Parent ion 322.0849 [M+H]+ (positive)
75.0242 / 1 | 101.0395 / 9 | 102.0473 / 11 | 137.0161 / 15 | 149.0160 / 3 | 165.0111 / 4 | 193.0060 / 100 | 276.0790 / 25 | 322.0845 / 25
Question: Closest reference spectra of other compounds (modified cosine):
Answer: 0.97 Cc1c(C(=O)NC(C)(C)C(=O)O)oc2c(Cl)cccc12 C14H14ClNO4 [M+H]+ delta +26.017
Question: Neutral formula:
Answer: C16H16ClNO4
Question: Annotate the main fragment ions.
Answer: 276.0790 C15H15ClNO2+; 193.0060 C10H6ClO2+; 137.0161 C8H6Cl+
Question: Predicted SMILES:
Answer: C1N(C(=O)c2oc3c(Cl)cccc3c2C)CCC1(C)C(=O)O
Question: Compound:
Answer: 1-(7-chloro-3-methyl-1-benzofuran-2-carbonyl)-3-methylpyrrolidine-3-carboxylic acid
Question: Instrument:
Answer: Bruker timsTOF Pro 2
Question: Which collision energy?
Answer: 20/40/60 eV combined
Question: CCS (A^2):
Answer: 172.1
